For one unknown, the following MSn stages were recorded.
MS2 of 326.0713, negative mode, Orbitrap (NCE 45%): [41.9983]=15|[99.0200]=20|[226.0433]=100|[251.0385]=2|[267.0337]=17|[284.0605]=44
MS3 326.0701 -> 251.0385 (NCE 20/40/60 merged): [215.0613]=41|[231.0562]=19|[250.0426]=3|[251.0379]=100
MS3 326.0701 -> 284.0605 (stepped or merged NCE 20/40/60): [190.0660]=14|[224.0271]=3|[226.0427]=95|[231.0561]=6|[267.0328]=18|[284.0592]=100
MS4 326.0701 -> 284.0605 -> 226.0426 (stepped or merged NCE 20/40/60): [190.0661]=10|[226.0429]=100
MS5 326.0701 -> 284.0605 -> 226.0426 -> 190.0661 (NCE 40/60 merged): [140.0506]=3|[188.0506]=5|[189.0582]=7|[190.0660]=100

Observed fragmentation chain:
C17H13ClN3O2- -(C2H5NO2)-> C15H8ClN2-
C17H13ClN3O2- -(C2H2O)-> C15H11ClN3O- -(CH2N2O)-> C14H9ClN- -(ClH)-> C14H8N-
ADDUCT	[M-H]-
FORMULA	C17H14ClN3O2
NAME	N'-acetyl-5-chloro-3-phenyl-1H-indole-2-carbohydrazide
SMILES	c1ccc(-c2c(C(=O)NNC(C)=O)[nH]c3ccc(Cl)cc23)cc1
